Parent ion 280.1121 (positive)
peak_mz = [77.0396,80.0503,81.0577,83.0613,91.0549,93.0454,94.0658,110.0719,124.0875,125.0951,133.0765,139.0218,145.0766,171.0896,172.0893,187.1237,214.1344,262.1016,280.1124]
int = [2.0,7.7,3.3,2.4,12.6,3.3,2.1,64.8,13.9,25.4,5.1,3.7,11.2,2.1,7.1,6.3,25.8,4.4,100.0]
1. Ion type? [M+H]+
2. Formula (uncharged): C13H17N3O2S
3. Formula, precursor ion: C13H18N3O2S+
4. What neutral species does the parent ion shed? H2O (water) to 262.1016
5. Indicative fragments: 77.0396 = phenyl
6. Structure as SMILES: Cc1ccc(S(=O)(=O)Nc2cc(C(C)C)n[nH]2)cc1
7. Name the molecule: 4-methyl-N-[3-(propan-2-yl)-1H-pyrazol-5-yl]benzene-1-sulfonamide
8. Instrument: Bruker timsTOF Pro 2
9. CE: 20/40/60 eV combined
10. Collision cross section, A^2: 168.4
